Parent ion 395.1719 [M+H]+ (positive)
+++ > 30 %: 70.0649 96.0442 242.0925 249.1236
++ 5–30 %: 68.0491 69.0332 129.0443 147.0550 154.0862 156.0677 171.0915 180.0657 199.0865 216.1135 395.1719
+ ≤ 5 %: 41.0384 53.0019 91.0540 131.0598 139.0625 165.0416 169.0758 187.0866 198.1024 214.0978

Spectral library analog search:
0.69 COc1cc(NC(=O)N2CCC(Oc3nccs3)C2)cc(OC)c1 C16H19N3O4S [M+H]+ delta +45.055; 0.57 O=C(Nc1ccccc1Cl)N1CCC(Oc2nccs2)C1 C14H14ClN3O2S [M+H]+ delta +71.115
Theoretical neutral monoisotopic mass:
394.1641
Candidate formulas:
C21H22N4O4 (+1.3 ppm), C17H27FO9 (+1.8 ppm), C23H29Cl2F (+4.0 ppm); 59 CHNOPSFCl formulas within 5 ppm
Which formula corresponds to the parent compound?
C21H22N4O4
Any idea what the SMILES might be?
COc1cccc(NC(=O)N2CCC(Oc3cnc4ccccc4n3)C2)c1OC
Exam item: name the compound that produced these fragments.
N-(2,3-dimethoxyphenyl)-3-(quinoxalin-2-yloxy)pyrrolidine-1-carboxamide
Instrument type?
Orbitrap ID-X
Collision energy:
stepped or merged NCE 20/30/60
